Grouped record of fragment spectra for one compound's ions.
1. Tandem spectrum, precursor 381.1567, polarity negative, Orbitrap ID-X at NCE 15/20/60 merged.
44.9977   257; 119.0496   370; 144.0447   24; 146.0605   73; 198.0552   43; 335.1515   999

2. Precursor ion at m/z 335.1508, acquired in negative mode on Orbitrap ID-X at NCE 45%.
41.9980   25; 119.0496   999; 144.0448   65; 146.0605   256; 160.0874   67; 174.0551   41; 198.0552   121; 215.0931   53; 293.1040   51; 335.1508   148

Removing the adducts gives 336.1585 from 381.1567 as [M+HCOO]-; 336.1581 from 335.1508 as [M-H]-.
FORMULA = C19H20N4O2
FRAGMENTS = from the [M+HCOO]- precursor, 335.1515 C19H19N4O2-, 146.0605 C9H8NO-, 119.0496 C8H7O-
SMILES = CC(C)n1ncc2cc(C(=O)N3CCc4ccc(O)cc4C3)cnc21
